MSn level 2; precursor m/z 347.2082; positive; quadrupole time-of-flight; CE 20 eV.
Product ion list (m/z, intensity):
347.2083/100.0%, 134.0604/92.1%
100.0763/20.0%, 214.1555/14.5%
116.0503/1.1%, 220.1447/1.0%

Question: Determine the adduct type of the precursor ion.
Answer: [M+H]+
Question: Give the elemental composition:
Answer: C18H26N4O3
Question: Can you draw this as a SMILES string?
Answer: CNc1ccccc1C(=O)N1CCN(C(=O)CN2CCOCC2)CC1
